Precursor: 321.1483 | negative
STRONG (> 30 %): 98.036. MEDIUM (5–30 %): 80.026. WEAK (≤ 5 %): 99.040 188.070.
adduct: [M-H]-
candidate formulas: C15H23N4O2P (-0.9 ppm), C14H27FN2OS2 (+2.2 ppm), C17H18N6O (+4.2 ppm), C12H18F4N6 (+8.3 ppm), C16H22N2O5 (+8.4 ppm); 37 CHNOPSFCl formulas within 10 ppm
formula: C17H18N6O
precursor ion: C17H17N6O-
rdbe: 12
smiles: Cc1ccc(CC(NC(=O)Cn2cnnn2)c2ccccn2)cc1
instrument: Bruker timsTOF Pro 2
collision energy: stepped 20/40/60 eV
ccs: 179.0
